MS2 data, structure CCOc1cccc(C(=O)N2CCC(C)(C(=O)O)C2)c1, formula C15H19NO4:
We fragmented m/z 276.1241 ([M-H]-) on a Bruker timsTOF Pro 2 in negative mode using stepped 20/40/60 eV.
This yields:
+++ (over 30%) | 232.134 [C14H18NO2-]; 276.124 [C15H18NO4-]
++ (5 to 30%) | 92.026 [C6H4O-]; 121.066 [C8H9O-]; 164.071 [C9H10NO2-]
+ (up to 5%) | 246.112 [C14H16NO3-]
CCS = 167.4
